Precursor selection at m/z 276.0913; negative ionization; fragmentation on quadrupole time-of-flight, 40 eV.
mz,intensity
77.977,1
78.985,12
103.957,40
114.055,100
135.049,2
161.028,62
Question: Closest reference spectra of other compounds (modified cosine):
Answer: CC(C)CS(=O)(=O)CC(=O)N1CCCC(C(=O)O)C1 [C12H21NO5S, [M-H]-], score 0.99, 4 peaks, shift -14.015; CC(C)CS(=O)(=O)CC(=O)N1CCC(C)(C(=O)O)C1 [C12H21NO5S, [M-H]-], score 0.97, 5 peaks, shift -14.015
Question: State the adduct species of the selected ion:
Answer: [M-H]-
Question: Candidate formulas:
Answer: C11H19NO5S (+0.7 ppm), C6H14F3N5O4 (-4.4 ppm), C12H21ClNO2P (-4.6 ppm), C7H18F2N3O4P (-6.2 ppm); 26 CHNOPSFCl formulas within 10 ppm
Question: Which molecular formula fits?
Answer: C11H19NO5S
Question: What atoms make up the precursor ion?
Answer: C11H18NO5S-
Question: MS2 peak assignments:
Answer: 161.028 C6H9O3S-; 114.055 C5H8NO2-; 103.957 C2O3S-; 78.985 CH3O2S-
Question: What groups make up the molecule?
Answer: carboxylic acid, amide, sulfone, pyrrolidine
Question: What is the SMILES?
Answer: CC(C)CS(=O)(=O)CC(=O)N1CCC(C(=O)O)C1
Question: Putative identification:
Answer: 1-[2-(2-methylpropanesulfonyl)acetyl]pyrrolidine-3-carboxylic acid
